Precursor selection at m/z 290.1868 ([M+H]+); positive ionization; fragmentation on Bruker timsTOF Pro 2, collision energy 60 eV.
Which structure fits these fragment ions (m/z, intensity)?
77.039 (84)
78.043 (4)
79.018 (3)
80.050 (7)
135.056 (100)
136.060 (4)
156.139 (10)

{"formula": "C16H23N3O2", "smiles": "O=C(c1cc(C2CC2)[nH]n1)N1CCC2(CCOCC2)CC1", "name": "9-(5-cyclopropyl-1H-pyrazole-3-carbonyl)-3-oxa-9-azaspiro[5.5]undecane"}
